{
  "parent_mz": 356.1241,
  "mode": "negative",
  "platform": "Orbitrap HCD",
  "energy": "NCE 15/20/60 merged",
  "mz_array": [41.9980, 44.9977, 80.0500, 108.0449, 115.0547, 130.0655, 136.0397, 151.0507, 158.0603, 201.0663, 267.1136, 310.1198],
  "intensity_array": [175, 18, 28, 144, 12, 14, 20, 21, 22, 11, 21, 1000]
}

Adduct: [M+HCOO]-
Formula: C17H17N3O3
Smiles: Cc1cc(C(=O)N2Cc3ccccc3CC2C(N)=O)cc(=O)[nH]1
